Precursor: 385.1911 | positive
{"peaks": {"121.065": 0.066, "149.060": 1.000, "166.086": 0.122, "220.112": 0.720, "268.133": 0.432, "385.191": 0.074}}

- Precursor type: [M+H]+
- neutral_monoisotopic_mass: 384.1838
- Which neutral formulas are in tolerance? C25H24N2O2 (+0.1 ppm), C16H26FN6O2P (-0.2 ppm), C17H26ClFN6O (-0.6 ppm), C14H29FN4O5S (-1.2 ppm), C12H23F3N8O3 (-1.8 ppm); 43 CHNOPSFCl formulas within 5 ppm
- Which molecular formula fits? C25H24N2O2
- Annotated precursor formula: C25H25N2O2+
- Suggested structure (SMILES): CCOc1ccccc1C(=O)NCC(c1ccccc1)c1c[nH]c2ccccc12
- What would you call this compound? 2-ethoxy-N-[2-(1H-indol-3-yl)-2-phenylethyl]benzamide
- Instrument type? Orbitrap ID-X
- Which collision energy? NCE 20
